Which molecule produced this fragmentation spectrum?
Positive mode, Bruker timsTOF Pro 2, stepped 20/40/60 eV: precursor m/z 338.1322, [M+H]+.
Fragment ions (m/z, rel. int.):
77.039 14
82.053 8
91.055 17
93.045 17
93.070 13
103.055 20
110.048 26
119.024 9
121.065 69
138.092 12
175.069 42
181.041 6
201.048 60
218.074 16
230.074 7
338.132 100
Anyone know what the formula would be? C16H17F2N3O3. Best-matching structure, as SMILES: O=C(Nc1cccc(OCC(F)F)n1)N1CCCC1c1ccco1. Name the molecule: N-[6-(2,2-difluoroethoxy)pyridin-2-yl]-2-(furan-2-yl)pyrrolidine-1-carboxamide.
